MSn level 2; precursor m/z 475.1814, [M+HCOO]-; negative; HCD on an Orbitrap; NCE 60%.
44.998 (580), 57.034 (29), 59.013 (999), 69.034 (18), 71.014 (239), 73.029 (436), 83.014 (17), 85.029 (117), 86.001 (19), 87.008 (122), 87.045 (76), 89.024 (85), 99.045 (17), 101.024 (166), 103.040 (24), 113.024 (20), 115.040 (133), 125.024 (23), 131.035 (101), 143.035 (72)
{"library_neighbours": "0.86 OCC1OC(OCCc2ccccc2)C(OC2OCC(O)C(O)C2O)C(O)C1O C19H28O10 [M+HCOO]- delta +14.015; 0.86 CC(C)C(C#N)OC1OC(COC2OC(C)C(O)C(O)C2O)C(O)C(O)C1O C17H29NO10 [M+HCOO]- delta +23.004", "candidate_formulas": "C10H27F4N8O4P (+0.7 ppm), C20H30O10 (-1.6 ppm), C16H26N6O8 (+4.6 ppm); 80 CHNOPSFCl formulas within 5 ppm", "formula": "C20H30O10", "precursor_ion": "C21H31O12-", "fragments": "101.024 C4H5O3-; 73.029 C3H5O2-; 71.014 C3H3O2-; 59.013 C2H3O2-; 44.998 CHO2-", "diagnostic_ions": "59.013 = acetate or sugar cross-ring ion", "rdbe": "6", "class": "Carbohydrates and carbohydrate conjugates", "np_class": "Shikimates and Phenylpropanoids / Phenylethanoids (C6-C2) / Phenylethanoids", "smiles": "c1ccccc1CCOC1OC(COC2OC(C)C(O)C(O)C2O)C(O)C(O)C1O", "name": "2-Phenylethyl D-rutinoside", "reported_from": "Atractylodes lancea, Atractylodes japonica"}
